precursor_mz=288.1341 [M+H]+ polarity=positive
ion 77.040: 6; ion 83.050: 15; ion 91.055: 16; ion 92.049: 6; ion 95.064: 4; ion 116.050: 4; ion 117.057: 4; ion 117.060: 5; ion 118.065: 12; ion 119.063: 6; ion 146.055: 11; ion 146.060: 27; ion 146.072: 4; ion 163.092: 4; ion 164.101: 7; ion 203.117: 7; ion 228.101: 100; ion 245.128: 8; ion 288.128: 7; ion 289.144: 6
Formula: C15H17N3O3
Fragments: 228.101 C14H14NO2+; 146.060 C9H8NO+; 118.065 C8H8N+; 91.055 C7H7+; 83.050 C5H7O+
Smiles: CC1CC1C(=O)Nc1ccc(C2CC(=O)NC(=O)N2)cc1
Instrument: Bruker timsTOF Pro 2
Collision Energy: 20/40/60 eV combined
Ccs: 176.5
